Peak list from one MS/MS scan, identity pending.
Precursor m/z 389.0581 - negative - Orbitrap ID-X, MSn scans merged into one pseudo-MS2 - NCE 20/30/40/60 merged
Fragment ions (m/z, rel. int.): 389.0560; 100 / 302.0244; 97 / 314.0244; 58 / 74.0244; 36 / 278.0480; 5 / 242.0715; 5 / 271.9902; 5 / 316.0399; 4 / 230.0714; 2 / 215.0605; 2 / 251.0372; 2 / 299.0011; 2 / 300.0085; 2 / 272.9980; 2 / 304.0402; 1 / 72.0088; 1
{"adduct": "[M-H]-", "neutral_mass": "390.0650", "fragments": "314.0244 C16H10Cl2N3-, 302.0244 C15H10Cl2N3-, 74.0244 C2H4NO2-", "formula": "C18H16Cl2N4O2", "groups": "amide, alcohol, benzene ring, pyridine, indole, aryl chloride", "smiles": "Nc1ccc(-c2cc(Cl)c(Cl)c3[nH]c4c(c23)CN(C(=O)CO)CC4)cn1"}
